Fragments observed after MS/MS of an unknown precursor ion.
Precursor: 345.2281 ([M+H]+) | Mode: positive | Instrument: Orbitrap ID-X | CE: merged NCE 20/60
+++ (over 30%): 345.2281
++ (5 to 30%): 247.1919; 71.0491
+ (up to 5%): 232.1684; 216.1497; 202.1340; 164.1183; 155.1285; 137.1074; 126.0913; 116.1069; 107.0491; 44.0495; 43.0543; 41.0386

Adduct [M+H]+ -> M = 345.2281 - 1.0073 = 344.2208 Da
13 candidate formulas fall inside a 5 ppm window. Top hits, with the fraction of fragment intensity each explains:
C19H28N4O2 -1.2 ppm, 100%
C10H30FN8O2P -1.5 ppm, 86%
C12H25FN10O +3.3 ppm, 96%
Top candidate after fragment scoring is C19H28N4O2 at -1.2 ppm with RDBE 8.
Fragment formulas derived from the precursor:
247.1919 C14H23N4+, loss of C5H6O2
126.0913 C7H12NO+, loss of C12H17N3O
71.0491 C4H7O+, loss of C15H22N4O
Parts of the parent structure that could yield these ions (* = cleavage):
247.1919 *N1CC2CN(c3ccc(C(C)(C)C)nn3)CC2C1
71.0491 *C1CCCO1
What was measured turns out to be CC(C)(C)c1ccc(N2CC3CN(C(=O)C4CCCO4)CC3C2)nn1, i.e. C19H28N4O2.
Stereochemistry: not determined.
